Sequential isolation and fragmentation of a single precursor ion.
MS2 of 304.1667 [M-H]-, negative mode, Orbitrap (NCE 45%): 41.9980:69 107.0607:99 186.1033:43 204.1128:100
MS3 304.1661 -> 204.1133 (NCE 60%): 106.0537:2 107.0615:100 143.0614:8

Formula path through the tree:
C16H22N3O3- -(C5H8O2)-> C11H14N3O-
{"formula": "C16H23N3O3", "smiles": "CC(C)(C)OC(=O)N1CCC(C(=O)Nc2ccccc2N)C1"}
